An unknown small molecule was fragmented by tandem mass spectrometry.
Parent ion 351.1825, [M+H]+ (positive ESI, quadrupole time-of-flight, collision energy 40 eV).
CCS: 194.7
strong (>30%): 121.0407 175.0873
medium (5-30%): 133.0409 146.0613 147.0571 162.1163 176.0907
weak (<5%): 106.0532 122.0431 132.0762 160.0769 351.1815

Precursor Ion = C20H23N4O2+
Formula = C20H22N4O2
Rdbe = 12
Groups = amide, lactam, aniline nitrogen, benzene ring, pyridine
Smiles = O=C(NCCC1C(=O)Nc2ccccc21)c1ccc(NCC2CC2)nc1
